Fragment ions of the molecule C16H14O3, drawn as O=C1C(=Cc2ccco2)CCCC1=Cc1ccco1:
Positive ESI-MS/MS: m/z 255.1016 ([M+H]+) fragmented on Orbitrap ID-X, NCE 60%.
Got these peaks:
large (over 30%): 79.054 [C6H7+]	81.033 [C5H5O+]	91.054 [C7H7+]	95.049 [C6H7O+]	115.054 [C9H7+]	128.062 [C10H8+]	129.070 [C10H9+]	165.070
